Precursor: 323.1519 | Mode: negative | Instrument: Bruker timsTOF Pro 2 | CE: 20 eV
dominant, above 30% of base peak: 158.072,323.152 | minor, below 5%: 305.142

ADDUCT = [M-H]-
NEUTRAL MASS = 324.1586
FORMULA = C18H20N4O2
FRAGMENTS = 305.142 C18H17N4O-; 158.072 C9H8N3-
GROUPS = amide; benzene ring; imidazole
SMILES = Cc1noc(C)c1C(C)CC(=O)Nc1ccccc1-c1ncc[nH]1
